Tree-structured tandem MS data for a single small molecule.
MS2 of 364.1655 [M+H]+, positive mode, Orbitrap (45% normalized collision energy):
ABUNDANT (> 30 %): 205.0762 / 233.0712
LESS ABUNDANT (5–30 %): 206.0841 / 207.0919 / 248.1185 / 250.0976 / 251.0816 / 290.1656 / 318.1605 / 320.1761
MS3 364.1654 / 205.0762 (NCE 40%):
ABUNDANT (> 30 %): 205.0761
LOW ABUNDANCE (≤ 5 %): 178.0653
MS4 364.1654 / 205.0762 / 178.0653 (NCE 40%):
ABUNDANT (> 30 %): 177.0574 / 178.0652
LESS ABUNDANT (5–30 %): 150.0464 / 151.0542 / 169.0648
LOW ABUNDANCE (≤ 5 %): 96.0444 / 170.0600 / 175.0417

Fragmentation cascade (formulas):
C21H22N3O3+, minus C7H13NO3 gives C14H9N2+, minus CHN gives C13H8N+
Determine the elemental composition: C21H21N3O3
Superclass/class: Carboxylic acids and derivatives / Amino acids, peptides, and analogues
Inferred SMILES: CC(C)CC(NC(=O)c1cc(-c2ccccn2)nc2ccccc12)C(=O)O
